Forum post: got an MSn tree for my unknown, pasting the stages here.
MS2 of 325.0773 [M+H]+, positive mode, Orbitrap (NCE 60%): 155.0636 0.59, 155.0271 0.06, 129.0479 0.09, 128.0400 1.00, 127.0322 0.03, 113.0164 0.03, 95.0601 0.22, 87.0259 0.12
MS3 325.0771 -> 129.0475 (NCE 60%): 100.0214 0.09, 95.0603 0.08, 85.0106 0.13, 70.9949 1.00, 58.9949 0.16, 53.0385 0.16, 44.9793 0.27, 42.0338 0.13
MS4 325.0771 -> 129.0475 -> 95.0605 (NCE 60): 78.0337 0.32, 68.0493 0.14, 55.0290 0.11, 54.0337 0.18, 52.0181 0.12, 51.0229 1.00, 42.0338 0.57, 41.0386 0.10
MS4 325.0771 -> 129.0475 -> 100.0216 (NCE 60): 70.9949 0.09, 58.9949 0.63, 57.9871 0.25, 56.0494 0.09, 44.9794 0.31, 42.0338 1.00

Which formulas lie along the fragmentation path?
C15H18ClN2O2S+ -(C10H9ClO2)-> C5H9N2S+ -(H2S)-> C5H7N2+
C15H18ClN2O2S+ -(C10H9ClO2)-> C5H9N2S+ -(CH3N)-> C4H6NS+
Q: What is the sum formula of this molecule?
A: C15H17ClN2O2S
Q: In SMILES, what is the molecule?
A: Cc1sc(NC(=O)C(C)Oc2ccc(Cl)cc2C)nc1C
